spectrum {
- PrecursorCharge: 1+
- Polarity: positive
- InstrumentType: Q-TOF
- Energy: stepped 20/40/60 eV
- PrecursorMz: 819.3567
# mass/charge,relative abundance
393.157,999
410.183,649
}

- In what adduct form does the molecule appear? [2M+H]+
- What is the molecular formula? C21H23N5O4
